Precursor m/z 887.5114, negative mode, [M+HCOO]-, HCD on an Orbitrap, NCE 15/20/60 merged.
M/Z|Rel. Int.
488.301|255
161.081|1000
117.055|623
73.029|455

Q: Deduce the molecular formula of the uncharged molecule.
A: C43H74N2O14
Q: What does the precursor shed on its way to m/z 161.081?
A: C37H62N2O12
Q: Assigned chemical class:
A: Organic oxygen compounds > Organooxygen compounds > Carbohydrates and carbohydrate conjugates
Q: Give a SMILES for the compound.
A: COC1C(O)CC(=O)OC(C)CC=CC=CC(OC2CCC(N(C)C)C(C)O2)C(C)CC(CC=O)C1OC1OC(C)C(OC2CC(C)(O)C(O)C(C)O2)C(N(C)C)C1O
Q: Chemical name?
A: Spiramycin
Q: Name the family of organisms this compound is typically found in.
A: Streptomycetaceae
